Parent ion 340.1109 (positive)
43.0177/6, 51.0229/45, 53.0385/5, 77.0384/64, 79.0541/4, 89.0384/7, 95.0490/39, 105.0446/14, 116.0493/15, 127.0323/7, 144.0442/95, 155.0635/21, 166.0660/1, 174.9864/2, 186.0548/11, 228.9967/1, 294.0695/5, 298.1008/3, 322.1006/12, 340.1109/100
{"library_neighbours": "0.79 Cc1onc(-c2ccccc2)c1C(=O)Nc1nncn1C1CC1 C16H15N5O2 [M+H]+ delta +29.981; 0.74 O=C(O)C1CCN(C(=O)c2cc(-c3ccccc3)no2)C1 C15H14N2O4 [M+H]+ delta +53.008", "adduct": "[M+H]+", "formula": "C18H17N3O2S", "precursor_ion": "C18H18N3O2S+", "neutral_losses": "H2O (water) to 322.1006", "smiles": "N(C(=O)c1c(-c2ccccc2)noc1C)c1nc2c(s1)CCCC2", "instrument": "Orbitrap ID-X, MSn scans merged into one pseudo-MS2", "collision_energy": "merged NCE 15/20/40/45/60"}
